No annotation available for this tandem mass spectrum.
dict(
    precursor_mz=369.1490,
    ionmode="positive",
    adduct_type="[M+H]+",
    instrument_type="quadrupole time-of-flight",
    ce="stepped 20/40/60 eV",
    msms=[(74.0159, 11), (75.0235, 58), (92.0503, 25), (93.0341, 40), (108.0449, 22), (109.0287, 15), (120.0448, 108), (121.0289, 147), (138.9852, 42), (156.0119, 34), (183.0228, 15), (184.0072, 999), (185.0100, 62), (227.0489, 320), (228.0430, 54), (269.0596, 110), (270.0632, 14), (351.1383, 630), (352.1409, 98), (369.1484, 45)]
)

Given [M+H]+, one obtains M = 369.1490 - 1.0073 = 368.1417 Da.
Accurate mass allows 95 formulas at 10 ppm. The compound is C17H24N2O5S (+3.1 ppm, 7 rings plus double bonds).
What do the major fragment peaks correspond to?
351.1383 C17H23N2O4S+, loss of water (H2O)
269.0596 C11H13N2O4S+, loss of C6H12O
184.0072 C7H6NO3S+, loss of C10H19NO2
138.9852 C6H3O2S+, loss of C11H22N2O3
121.0289 C7H5O2+, loss of C10H20N2O3S
120.0448 C7H6NO+, loss of C10H19NO4S
75.0235 C6H3+, loss of C11H22N2O5S
Likely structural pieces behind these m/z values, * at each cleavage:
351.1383 *C1CCCCC1C1COCCN1C(=O)c1ccc(S(N)(=O)=O)cc1
269.0596 *C1COCCN1C(=O)c1ccc(S(N)(=O)=O)cc1
184.0072 *C(=O)c1ccc(S(N)(=O)=O)cc1
138.9852 *c1ccc(S(*)(=O)=O)cc1
Note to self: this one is NS(=O)(=O)c1ccc(C(=O)N2CCOCC2C2CCCCC2O)cc1, C17H24N2O5S.
